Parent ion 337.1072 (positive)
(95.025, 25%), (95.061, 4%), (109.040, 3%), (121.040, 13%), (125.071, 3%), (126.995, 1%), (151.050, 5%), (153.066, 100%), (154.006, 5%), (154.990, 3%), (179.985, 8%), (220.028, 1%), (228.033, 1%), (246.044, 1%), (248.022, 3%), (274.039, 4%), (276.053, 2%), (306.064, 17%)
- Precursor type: [M+H]+
- Identify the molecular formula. C15H17ClN4O3
- Fragment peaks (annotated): 306.064 C14H13ClN3O3+, 179.985 C8H3ClNO2+, 154.006 C7H5ClNO+, 153.066 C7H9N2O2+, 151.050 C7H7N2O2+, 121.040 C6H5N2O+, 95.061 C5H7N2+, 95.025 C4H3N2O+
- Characteristic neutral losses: CH5N (methylamine) to 306.064
- Give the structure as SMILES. CNC(=O)c1cc(NC(=O)c2cnn(CCOC)c2)ccc1Cl
- MS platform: Bruker timsTOF Pro 2
- Which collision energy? 40 eV
- Collision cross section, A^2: 176.6
